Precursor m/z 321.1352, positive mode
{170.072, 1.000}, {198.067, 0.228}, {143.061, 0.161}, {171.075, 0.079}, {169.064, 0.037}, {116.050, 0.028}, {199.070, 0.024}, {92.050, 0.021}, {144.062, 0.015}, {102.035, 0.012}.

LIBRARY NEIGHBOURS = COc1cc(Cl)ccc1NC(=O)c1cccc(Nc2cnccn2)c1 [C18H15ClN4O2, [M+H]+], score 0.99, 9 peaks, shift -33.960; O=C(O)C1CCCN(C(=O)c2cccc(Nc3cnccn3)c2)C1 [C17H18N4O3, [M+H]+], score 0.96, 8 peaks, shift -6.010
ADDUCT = [M+H]+
NEUTRAL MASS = 320.1273
FORMULA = C18H16N4O2
PRECURSOR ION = C18H17N4O2+
RDBE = 13
SMILES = COc1ccccc1NC(=O)c1cccc(Nc2cnccn2)c1
INSTRUMENT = Bruker timsTOF Pro 2
COLLISION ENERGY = 40 eV
CCS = 181.2
